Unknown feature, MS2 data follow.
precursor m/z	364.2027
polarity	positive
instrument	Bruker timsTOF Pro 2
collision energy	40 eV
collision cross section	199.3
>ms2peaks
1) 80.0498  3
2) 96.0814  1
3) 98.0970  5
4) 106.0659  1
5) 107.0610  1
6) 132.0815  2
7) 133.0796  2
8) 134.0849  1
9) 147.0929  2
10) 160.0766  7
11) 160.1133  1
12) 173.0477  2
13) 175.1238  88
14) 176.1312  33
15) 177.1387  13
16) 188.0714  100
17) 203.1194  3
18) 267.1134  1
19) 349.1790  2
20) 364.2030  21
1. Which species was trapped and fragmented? [M+H]+
2. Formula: C22H25N3O2
3. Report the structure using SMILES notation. CC1(C)C(=O)Nc2ccc(C(=O)N3CCCCCC3c3ccncc3)cc21
4. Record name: 3,3-dimethyl-5-[2-(pyridin-4-yl)azepane-1-carbonyl]-2,3-dihydro-1H-indol-2-one
